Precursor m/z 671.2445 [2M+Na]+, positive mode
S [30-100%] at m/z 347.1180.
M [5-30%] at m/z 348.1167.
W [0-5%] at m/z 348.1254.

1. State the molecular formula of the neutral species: C19H17FN2O2
2. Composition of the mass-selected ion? C38H34F2N4NaO4+
3. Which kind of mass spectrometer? Bruker timsTOF Pro 2
4. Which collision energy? 20 eV
5. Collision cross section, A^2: 240.5
